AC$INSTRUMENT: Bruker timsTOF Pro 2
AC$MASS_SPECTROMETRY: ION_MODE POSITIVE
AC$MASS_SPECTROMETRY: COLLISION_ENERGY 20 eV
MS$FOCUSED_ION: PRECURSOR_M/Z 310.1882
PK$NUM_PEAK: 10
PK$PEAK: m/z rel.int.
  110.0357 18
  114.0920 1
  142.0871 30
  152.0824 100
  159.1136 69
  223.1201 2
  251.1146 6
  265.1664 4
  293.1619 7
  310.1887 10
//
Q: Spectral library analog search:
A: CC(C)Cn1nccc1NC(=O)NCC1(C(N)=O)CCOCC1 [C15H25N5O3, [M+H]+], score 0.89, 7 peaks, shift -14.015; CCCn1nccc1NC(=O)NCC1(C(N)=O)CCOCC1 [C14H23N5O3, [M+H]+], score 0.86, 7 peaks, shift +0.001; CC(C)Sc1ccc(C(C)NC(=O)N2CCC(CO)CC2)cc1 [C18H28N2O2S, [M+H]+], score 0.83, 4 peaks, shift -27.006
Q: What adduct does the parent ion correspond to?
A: [M+H]+
Q: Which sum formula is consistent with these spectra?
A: C14H23N5O3
Q: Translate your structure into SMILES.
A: CC(C)n1nccc1NC(=O)NCC1(C(N)=O)CCOCC1
Q: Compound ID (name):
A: 4-[({[1-(propan-2-yl)-1H-pyrazol-5-yl]carbamoyl}amino)methyl]oxane-4-carboxamide
